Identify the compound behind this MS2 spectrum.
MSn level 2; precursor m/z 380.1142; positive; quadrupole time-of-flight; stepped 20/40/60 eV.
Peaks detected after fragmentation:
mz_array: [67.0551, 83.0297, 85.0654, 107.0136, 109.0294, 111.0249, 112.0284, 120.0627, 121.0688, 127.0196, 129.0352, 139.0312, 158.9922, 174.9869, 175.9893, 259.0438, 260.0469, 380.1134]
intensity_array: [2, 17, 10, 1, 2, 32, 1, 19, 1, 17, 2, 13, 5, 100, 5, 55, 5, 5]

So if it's [M+H]+, the molecule itself is 380.1142 - 1.0073 = 379.1069 Da.
Elemental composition C16H20F3NO4S (+1.1 ppm, RDBE 6), picked from 128 formulas within 10 ppm.
Subformula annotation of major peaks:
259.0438 C11H12FO4S+, loss of C5H9F2N
120.0627 C5H8F2N+, loss of C11H13FO4S
85.0654 C5H9O+, loss of C11H12F3NO3S
In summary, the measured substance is O=S(=O)(c1ccc(OC2CCOCC2)c(F)c1)N(CC(F)F)C1CC1, of composition C16H20F3NO4S.
